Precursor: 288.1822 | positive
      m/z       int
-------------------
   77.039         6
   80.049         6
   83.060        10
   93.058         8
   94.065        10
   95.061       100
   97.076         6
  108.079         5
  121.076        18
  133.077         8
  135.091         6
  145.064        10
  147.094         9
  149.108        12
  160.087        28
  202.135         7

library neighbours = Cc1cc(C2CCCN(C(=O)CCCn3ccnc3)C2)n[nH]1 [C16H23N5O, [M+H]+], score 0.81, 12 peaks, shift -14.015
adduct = [M+H]+
formula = C15H21N5O
fragments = 160.087 C9H10N3+, 149.108 C9H13N2+, 147.094 C9H11N2+, 133.077 C8H9N2+, 121.076 C7H9N2+, 95.061 C5H7N2+, 94.065 C6H8N+, 83.060 C4H7N2+
groups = amide; piperidine; imidazole; pyrazole
smiles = Cc1cc(C2CCCN(C(=O)CCn3ccnc3)C2)n[nH]1
instrument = Bruker timsTOF Pro 2
collision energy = 60 eV
ccs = 159.2
